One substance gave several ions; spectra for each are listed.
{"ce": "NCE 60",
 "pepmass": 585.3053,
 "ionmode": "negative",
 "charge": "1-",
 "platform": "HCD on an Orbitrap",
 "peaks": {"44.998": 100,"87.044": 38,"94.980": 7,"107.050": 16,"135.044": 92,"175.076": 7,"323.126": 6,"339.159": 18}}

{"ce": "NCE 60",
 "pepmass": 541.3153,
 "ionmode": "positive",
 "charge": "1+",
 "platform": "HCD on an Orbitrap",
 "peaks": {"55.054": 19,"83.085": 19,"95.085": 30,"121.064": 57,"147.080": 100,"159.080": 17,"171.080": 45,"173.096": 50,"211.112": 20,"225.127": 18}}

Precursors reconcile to 540.3071 from 585.3053 as [M+HCOO]-, 540.3080 from 541.3153 as [M+H]+.
formula: C32H44O7
fragments: from the [M+H]+ precursor, 173.096 C12H13O+, 171.080 C12H11O+, 147.080 C10H11O+, 121.064 C8H9O+, 95.085 C7H11+
name: Ciclesonide
smiles: CC(C)C(=O)OCC(=O)C12OC(C3CCCCC3)OC1CC1C3CCC4=CC(=O)C=CC4(C)C3C(O)CC12C
